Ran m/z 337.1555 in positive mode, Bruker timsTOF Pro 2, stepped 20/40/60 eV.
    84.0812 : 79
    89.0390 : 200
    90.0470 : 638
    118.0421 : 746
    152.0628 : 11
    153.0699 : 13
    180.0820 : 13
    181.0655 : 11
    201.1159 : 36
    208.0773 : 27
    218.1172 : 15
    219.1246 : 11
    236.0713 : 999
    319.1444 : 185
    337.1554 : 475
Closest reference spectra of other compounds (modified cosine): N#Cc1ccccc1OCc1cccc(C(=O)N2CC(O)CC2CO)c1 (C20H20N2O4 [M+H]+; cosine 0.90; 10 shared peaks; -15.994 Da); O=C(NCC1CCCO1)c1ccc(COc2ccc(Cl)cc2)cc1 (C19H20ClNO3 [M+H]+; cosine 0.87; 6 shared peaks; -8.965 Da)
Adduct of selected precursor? [M+H]+
neutral_monoisotopic_mass: 336.1474
Possible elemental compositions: C20H20N2O3 (+2.5 ppm), C11H25N6O2PS (-4.5 ppm), C20H20F4 (-5.6 ppm); 53 CHNOPSFCl formulas within 10 ppm
So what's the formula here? C20H20N2O3
For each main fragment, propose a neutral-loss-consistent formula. 319.1444 C20H19N2O2+; 236.0713 C15H10NO2+; 118.0421 C8H6O+; 90.0470 C7H6+; 89.0390 C7H5+
Neutral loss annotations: H2O (water) to 319.1444
Structure, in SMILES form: N#Cc1cccc(OCc2cccc(C(=O)N3CCCC(O)C3)c2)c1
